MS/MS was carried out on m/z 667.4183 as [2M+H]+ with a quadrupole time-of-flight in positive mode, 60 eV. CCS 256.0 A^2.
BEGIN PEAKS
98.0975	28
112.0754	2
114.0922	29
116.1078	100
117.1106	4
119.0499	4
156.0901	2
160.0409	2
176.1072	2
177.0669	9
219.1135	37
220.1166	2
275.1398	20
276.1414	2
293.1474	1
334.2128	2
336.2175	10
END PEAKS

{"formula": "C18H27N3O3", "fragments": "219.1135 C12H15N2O2+; 116.1078 C6H14NO+; 114.0922 C6H12NO+", "smiles": "CC(C)NC(=O)c1cccc(CNC(=O)N2CC(C)OC(C)C2)c1"}
